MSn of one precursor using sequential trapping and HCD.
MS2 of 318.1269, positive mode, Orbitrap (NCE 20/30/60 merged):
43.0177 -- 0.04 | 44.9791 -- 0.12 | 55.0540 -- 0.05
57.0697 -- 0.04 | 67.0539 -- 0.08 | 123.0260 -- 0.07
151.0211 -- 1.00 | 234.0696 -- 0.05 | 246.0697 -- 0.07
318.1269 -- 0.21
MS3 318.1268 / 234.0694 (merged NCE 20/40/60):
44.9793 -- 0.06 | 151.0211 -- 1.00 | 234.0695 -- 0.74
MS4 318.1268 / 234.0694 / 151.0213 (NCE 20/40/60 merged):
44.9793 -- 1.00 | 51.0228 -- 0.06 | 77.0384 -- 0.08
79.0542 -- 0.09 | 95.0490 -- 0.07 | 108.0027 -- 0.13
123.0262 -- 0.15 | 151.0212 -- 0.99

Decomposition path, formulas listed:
C16H20N3O2S+, minus C5H8O gives C11H12N3OS+, minus C3H5N3 gives C8H7OS+
ADDUCT	[M+H]+
FORMULA	C16H19N3O2S
SMILES	CSc1ccccc1C(=O)Nc1cnn(C2CCOCC2)c1
